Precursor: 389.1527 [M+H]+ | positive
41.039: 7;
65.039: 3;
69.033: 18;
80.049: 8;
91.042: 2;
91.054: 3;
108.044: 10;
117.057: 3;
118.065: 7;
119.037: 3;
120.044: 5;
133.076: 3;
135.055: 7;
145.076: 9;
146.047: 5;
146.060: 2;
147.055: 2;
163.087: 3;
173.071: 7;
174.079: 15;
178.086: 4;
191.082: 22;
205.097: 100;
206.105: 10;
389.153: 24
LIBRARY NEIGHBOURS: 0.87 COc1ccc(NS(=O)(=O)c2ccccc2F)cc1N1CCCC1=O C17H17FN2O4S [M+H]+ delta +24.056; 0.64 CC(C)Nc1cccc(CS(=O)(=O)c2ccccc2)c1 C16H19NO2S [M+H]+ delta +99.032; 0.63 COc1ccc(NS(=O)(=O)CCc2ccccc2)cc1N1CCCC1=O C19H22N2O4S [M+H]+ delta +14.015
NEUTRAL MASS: 388.1457
FORMULA: C20H24N2O4S
PRECURSOR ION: C20H25N2O4S+
FRAGMENTS: 206.105 C11H14N2O2+, 205.097 C11H13N2O2+, 191.082 C10H11N2O2+, 174.079 C10H10N2O+, 173.071 C10H9N2O+, 145.076 C9H9N2+, 69.033 C4H5O+, 41.039 C3H5+
SMILES: COc1ccc(NS(=O)(=O)c2c(C)cc(C)cc2C)cc1N1CCCC1=O
INSTRUMENT: Orbitrap ID-X, MSn scans merged into one pseudo-MS2
COLLISION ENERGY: NCE 20/30/40/60 merged
